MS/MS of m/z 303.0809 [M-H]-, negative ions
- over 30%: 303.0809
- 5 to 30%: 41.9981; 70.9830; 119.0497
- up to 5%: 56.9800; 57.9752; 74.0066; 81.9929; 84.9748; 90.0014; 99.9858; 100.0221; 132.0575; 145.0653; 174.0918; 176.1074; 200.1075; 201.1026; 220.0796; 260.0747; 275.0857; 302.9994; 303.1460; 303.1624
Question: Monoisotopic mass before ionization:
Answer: 304.0882
Question: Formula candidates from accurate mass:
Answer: C15H16N2O3S (0.0 ppm), C10H19F2O6P (-1.8 ppm), C12H20ClF3OS (+2.1 ppm), C23H12O (-2.1 ppm), C10H17ClN6OS (+2.9 ppm); 29 CHNOPSFCl formulas within 5 ppm
Question: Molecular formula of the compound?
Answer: C15H16N2O3S
Question: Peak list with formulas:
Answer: 119.0497 C8H7O-, 70.9830 C2HNS-, 41.9981 CNO-
Question: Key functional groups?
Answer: amide, phenol, benzene ring, piperidine, thiazole
Question: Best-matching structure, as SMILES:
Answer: O=C(c1csc(=O)[nH]1)N1CCC(c2ccc(O)cc2)CC1
Question: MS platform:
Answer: Orbitrap ID-X
Question: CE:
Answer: merged NCE 20/45/60
